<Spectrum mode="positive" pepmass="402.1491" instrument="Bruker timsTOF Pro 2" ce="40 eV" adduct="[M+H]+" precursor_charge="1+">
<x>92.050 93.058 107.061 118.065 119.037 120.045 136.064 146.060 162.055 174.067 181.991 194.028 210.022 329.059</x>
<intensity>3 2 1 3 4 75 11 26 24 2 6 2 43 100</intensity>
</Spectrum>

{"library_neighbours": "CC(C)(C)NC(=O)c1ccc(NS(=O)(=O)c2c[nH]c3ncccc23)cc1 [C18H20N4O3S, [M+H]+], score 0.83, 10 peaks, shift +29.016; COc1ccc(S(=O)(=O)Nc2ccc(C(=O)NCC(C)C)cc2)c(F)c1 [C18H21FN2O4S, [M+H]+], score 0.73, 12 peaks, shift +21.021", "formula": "C20H23N3O4S", "fragments": "329.059 C16H13N2O4S+, 210.022 C9H8NO3S+, 120.045 C7H6NO+", "smiles": "CC(C)(C)NC(=O)c1ccc(NS(=O)(=O)c2ccc3c(c2)CCC(=O)N3)cc1"}
